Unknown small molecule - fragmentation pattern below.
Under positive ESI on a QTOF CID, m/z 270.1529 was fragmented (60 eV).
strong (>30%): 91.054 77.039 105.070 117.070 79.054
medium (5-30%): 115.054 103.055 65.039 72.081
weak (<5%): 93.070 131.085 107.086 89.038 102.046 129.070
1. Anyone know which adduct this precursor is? [M+H]+
2. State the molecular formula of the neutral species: C14H23NO2S
3. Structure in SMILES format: CCN(CC)S(=O)(=O)c1ccc(C(C)(C)C)cc1
